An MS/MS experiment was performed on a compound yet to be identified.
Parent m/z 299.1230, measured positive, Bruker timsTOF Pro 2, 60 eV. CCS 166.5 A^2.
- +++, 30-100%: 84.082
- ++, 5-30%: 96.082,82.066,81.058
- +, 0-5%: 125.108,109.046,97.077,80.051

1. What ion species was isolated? [M+H]+
2. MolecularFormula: C14H19FN2O2S
3. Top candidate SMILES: C1C2CCCN2CCN1S(=O)(=O)c1ccc(F)c(C)c1
